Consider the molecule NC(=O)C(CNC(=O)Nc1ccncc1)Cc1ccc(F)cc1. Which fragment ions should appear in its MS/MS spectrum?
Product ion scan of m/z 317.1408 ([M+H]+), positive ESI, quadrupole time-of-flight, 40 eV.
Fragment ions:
minor:
109.045 [C7H6F+], 135.061 [C9H8F+]
moderate:
95.061, 180.083 [C10H11FNO+]
major:
121.040 [C6H5N2O+]
CCS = 178.5
